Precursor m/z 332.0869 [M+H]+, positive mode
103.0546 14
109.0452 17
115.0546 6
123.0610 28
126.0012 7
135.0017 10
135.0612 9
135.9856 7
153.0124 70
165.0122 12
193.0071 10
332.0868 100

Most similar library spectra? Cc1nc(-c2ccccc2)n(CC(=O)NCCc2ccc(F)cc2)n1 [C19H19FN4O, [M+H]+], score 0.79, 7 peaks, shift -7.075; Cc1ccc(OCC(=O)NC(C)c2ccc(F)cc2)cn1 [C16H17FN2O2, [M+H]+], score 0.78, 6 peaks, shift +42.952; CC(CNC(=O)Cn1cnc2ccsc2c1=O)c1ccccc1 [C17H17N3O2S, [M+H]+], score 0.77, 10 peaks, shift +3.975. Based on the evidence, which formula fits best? C16H14FN3O2S. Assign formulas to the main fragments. 123.0610 C8H8F+; 109.0452 C7H6F+; 103.0546 C8H7+. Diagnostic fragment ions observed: 109.0452 = fluorobenzyl. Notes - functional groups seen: amide; benzene ring; thiophene; pyrimidine; aryl fluoride. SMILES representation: O=C(Cn1cnc2ccsc2c1=O)NCCc1ccc(F)cc1. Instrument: Bruker timsTOF Pro 2. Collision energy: stepped 20/40/60 eV. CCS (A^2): 167.0.
